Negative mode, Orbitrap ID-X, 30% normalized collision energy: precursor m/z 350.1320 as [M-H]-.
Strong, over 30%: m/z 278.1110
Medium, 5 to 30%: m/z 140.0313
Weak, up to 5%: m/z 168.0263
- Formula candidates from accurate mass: C17H19F2N3O3 (-0.5 ppm), C11H20F2N7O2P (+2.5 ppm), C12H19F6N3O2 (+3.2 ppm), C14H20F3N3O4 (-3.7 ppm), C12H22FN5O4S (+4.6 ppm); 32 CHNOPSFCl formulas within 5 ppm
- Elemental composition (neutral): C17H19F2N3O3
- Which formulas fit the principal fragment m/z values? 278.1110 C14H14F2N3O-, 168.0263 C8H4F2NO-, 140.0313 C7H4F2N-
- Report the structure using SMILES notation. Cc1nn(C)c(C)c1C(=O)N(CCC(=O)O)Cc1ccc(F)c(F)c1
